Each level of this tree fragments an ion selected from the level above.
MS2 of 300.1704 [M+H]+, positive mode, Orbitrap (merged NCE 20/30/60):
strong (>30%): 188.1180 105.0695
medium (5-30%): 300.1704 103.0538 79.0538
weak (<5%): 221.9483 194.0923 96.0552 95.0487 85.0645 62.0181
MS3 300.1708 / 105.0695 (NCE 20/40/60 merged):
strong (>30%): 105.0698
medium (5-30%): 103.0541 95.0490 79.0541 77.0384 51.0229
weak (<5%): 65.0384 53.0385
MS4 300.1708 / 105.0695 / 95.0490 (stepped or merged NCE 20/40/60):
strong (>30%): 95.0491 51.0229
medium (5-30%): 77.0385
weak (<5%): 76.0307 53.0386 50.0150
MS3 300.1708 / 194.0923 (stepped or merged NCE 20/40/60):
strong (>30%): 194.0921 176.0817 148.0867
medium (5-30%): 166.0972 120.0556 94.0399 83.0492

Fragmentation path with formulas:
C17H22N3O2+, minus C9H13N3O2 gives C8H9+
C17H22N3O2+, minus C8H10 gives C9H12N3O2+
formula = C17H21N3O2
smiles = Cc1cccc(Cn2nccc2NC(=O)C2CCOCC2)c1
